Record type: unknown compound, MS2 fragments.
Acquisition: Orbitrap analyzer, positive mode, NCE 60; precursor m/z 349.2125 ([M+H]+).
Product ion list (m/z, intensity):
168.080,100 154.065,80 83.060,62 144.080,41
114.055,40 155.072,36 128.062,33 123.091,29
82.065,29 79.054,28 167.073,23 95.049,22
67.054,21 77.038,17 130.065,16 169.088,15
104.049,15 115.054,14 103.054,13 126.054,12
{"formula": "C20H24N6", "smiles": "Cn1ccnc1C1CCN(Cc2nnn(-c3ccccc3)c2C2CC2)C1"}
